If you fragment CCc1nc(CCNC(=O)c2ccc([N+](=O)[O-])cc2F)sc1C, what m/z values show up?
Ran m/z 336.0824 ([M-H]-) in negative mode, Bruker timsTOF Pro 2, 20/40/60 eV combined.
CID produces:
90.011 ... 3 / 120.009 ... 46 "C6H2NO2-" / 140.015 ... 100 "C6H3FNO2-"
